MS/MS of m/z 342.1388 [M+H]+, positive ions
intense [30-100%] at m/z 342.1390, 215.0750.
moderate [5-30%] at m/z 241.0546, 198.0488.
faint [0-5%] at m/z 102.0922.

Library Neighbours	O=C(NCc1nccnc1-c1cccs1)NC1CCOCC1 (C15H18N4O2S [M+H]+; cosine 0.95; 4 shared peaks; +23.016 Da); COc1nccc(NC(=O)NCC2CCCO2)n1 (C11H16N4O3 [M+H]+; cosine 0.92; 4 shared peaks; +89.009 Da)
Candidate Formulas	C16H21ClFN3O2 (+2.6 ppm), C12H19F4N5S (+5.3 ppm), C9H18ClF2N9O (+7.1 ppm), C13H25ClFN3O2S (-7.3 ppm); 55 CHNOPSFCl formulas within 10 ppm
Formula	C16H21ClFN3O2
Smiles	O=C(NC1CCOCC1)NC1CCN(c2ccc(F)c(Cl)c2)C1
Instrument	Bruker timsTOF Pro 2
Collision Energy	20 eV
Ccs	184.8
